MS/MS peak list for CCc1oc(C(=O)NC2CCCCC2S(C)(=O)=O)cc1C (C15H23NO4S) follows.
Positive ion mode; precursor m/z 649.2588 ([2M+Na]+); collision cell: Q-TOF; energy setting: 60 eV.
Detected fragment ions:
137.060 14 C8H9O2+
154.087 10 C8H12NO2+
234.149 24 C14H20NO2+
256.131 26 C14H19NNaO2+
336.124 100 C15H23NNaO4S+
CCS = 257.1
